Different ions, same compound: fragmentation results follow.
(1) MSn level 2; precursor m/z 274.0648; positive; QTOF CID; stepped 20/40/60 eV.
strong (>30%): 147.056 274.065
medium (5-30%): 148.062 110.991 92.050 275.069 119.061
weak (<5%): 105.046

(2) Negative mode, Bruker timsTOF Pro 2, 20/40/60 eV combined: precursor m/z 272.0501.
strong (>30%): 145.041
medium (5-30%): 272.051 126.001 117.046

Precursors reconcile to 273.0575 from 274.0648 as [M+H]+, 273.0574 from 272.0501 as [M-H]-.
Best-fit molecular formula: C13H11N3O2S
Q: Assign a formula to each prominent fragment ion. from the [M-H]- precursor, 145.041 C8H5N2O-; 126.001 C5H4NOS-; 117.046 C7H5N2-
Proposed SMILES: O=C(NCc1ccc2[nH]c(=O)[nH]c2c1)c1cccs1
